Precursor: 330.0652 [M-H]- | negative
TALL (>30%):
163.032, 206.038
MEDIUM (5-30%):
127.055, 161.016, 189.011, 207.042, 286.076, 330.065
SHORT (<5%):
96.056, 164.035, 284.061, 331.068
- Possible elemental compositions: C16H14ClN3O3 (+0.3 ppm), C8H16Cl2FN7O2 (-0.5 ppm), C9H16F3N5OS2 (-7.1 ppm); 74 CHNOPSFCl formulas within 10 ppm
- Which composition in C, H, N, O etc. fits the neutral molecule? C16H14ClN3O3
- Structure, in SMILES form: O=C(O)Cn1ccc(NC(=O)C2C3Cc4c(Cl)cccc4C32)n1
- Instrument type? Bruker timsTOF Pro 2
- Collision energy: 20/40/60 eV combined
- CCS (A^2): 176.2
